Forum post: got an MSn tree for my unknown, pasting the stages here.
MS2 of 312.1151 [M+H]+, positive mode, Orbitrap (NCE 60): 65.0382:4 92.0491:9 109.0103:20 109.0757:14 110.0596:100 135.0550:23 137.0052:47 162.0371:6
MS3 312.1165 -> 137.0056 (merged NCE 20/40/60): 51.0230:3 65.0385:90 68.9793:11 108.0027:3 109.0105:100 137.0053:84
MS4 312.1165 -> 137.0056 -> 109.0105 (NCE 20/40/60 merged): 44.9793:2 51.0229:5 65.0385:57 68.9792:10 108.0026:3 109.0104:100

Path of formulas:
C17H18N3OS+ -(C10H13N3)-> C7H5OS+ -(CO)-> C6H5S+
Q: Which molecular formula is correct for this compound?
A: C17H17N3OS
Q: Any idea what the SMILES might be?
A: O=C(CC(c1ccsc1)n1cccc1)NCc1ccccn1
Q: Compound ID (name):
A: EiM08-39258
